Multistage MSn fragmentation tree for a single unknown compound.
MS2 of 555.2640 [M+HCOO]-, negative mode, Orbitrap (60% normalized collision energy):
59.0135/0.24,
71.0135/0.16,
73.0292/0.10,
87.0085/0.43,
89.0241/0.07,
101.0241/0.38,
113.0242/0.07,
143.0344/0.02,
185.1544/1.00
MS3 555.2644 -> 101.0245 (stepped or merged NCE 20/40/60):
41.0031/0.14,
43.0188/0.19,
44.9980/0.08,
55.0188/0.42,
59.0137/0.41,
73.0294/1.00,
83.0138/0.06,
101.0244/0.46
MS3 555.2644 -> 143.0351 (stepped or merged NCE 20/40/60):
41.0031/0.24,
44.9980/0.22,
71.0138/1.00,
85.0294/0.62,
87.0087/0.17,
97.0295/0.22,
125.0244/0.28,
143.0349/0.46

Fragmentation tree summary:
C24H43O14- -(C20H38O11)-> C4H5O3-
C24H43O14- -(C18H36O10)-> C6H7O4-
Q: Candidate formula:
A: C23H42O12
Q: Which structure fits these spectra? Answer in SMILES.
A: CC(C)CCCCCCCC(=O)OCC1OC(OC2OC(CO)C(O)C(O)C2O)C(O)C(O)C1O
